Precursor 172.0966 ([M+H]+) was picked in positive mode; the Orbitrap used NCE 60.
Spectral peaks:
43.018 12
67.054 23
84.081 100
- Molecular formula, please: C8H13NO3
- Deduced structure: CC(=O)NC1(C(=O)O)CCCC1
